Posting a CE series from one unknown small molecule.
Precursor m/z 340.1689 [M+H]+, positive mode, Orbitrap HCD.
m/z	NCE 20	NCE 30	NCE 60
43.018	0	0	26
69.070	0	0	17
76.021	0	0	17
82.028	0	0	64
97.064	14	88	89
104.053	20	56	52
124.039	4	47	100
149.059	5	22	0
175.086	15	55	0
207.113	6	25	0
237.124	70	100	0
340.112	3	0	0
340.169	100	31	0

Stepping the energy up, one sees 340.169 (C16H26N3O3S+) lose its lead to 124.039 (C6H6NO2+).
Question: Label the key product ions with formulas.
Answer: 237.124 C12H17N2O3+; 207.113 C11H15N2O2+; 175.086 C10H11N2O+; 124.039 C6H6NO2+; 104.053 C4H10NS+; 97.064 C6H9O+; 82.028 C4H4NO+; 76.021 C2H6NS+
Question: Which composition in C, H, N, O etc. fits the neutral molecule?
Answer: C16H25N3O3S
Question: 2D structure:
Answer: Cc1noc(C)c1C(=O)NCC1(N2CCSCC2)CCOCC1
